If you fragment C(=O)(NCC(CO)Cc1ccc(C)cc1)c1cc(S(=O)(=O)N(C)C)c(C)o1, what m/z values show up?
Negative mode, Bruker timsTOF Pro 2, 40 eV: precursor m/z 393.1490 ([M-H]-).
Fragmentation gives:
strong (>30%): 145.0657 [C10H9O-] 147.0819 [C10H11O-] 188.0389 [C7H10NO3S-]
medium (5-30%): 80.0273 [C5H4O-] 108.0127 [C2H6NO2S-] 129.0706 [C10H9-] 143.9879 [C5H4O3S-]
weak (<5%): 65.0032 117.0715 [C9H9-] 124.0773 160.0622
CCS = 204.3
